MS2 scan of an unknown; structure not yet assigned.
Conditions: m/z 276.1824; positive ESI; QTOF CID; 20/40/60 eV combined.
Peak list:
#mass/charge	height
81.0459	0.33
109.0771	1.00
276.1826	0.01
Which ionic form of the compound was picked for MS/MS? [M+H]+
Mass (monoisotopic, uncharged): 275.1746
Elemental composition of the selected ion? C14H22N5O+
Note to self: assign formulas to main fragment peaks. 109.0771 C6H9N2+; 81.0459 C4H5N2+
Which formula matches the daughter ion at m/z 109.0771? C6H9N2+
What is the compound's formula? C14H21N5O
Annotated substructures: pyrazole
What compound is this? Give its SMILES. CCn1cc(CNc2nnc(CC3CCCC3)o2)cn1
Compound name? 5-(cyclopentylmethyl)-N-[(1-ethyl-1H-pyrazol-4-yl)methyl]-1,3,4-oxadiazol-2-amine
